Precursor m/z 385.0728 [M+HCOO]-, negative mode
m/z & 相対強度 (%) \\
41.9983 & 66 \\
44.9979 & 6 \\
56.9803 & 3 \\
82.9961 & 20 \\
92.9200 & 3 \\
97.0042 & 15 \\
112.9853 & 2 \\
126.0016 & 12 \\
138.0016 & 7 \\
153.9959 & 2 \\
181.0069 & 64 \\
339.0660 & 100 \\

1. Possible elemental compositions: C15H12N6O2S (+1.0 ppm), C13H14FN4O4P (+2.7 ppm), C20H17FS2 (-2.9 ppm); 58 CHNOPSFCl formulas within 5 ppm
2. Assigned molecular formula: C15H12N6O2S
3. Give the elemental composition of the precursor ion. C16H13N6O4S-
4. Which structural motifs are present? amide; benzene ring; thiophene
5. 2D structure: Cn1nnc2ccc(-c3noc(CNC(=O)c4cccs4)n3)cc21
6. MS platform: Orbitrap ID-X, MSn scans merged into one pseudo-MS2
7. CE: NCE 15/20/40/60 merged
